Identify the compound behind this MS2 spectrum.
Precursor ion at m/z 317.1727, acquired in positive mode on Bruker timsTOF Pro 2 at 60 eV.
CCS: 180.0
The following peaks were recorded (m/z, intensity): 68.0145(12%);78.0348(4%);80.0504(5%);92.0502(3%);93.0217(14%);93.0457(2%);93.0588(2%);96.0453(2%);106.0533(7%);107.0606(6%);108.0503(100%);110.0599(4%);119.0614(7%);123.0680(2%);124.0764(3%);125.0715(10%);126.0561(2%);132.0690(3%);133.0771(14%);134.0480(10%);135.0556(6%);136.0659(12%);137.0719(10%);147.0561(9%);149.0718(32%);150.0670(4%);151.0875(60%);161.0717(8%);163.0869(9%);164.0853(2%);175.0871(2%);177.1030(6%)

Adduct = [M+H]+
Formula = C15H20N6O2
Smiles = c1nnn(CC)c1C(=O)N1CCN(c2cc(OC)ccn2)CC1
